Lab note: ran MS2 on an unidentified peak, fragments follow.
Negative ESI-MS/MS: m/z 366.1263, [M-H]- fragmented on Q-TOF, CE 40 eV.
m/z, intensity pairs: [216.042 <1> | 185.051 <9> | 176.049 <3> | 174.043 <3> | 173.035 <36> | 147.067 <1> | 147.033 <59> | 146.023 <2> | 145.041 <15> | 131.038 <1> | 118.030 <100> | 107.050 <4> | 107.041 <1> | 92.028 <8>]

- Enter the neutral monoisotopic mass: 367.1332
- Molecular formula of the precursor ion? C20H17FN3O3-
- Peak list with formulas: 174.043 C9H6N2O2-, 173.035 C9H5N2O2-, 145.041 C8H5N2O-, 107.050 C7H7O-
- What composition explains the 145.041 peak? C8H5N2O-
- Which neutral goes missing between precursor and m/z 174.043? C11H11FNO
- Molecular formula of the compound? C20H18FN3O3
- Rings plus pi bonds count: 13
- Detected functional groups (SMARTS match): amide, phenol, methoxy, benzene ring, pyrazole, aryl fluoride
- Compound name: N-[1-(3-fluorophenyl)cyclopropyl]-4-hydroxy-1-(4-methoxyphenyl)-1H-pyrazole-3-carboxamide
- Predicted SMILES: COc1ccc(-n2cc(O)c(C(=O)NC3(c4cccc(F)c4)CC3)n2)cc1
